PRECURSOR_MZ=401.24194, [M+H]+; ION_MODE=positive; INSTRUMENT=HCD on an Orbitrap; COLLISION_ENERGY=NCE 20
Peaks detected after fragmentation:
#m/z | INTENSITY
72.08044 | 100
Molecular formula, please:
C19H28N8O2
Which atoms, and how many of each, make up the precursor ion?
C19H29N8O2+
Predicted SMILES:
CCCCNc1nc(N)c2[nH]c(=O)n(Cc3ccc(OCCN(C)C)nc3)c2n1
